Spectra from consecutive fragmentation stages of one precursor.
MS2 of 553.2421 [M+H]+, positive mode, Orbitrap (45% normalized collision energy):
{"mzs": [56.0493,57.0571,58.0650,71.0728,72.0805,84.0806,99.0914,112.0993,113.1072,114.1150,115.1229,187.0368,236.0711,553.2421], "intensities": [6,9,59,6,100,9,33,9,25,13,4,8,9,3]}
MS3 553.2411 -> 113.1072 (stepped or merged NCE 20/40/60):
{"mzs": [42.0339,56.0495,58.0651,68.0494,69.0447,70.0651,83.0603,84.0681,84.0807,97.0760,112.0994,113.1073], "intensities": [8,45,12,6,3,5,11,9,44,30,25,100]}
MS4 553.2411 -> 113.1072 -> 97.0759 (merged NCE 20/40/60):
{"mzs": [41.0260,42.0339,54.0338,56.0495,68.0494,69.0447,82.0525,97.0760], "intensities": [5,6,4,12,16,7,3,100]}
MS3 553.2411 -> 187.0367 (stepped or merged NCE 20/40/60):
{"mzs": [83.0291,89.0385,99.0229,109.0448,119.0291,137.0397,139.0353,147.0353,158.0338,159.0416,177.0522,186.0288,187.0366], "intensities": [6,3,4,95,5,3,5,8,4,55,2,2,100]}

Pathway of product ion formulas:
C30H32F3N4O3+ -(C24H19F3N2O3)-> C6H13N2+ -(CH4)-> C5H9N2+
C30H32F3N4O3+ -(C21H26N4O2)-> C9H6F3O+
Question: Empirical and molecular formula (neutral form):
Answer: C30H31F3N4O3
Question: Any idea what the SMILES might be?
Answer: CCN1CCN(Cc2ccc(C(=O)Nc3ccc(C)c(Oc4ccc5c(c4)CC(=O)N5)c3)cc2C(F)(F)F)CC1
Question: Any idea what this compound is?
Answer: DDR1-IN-1
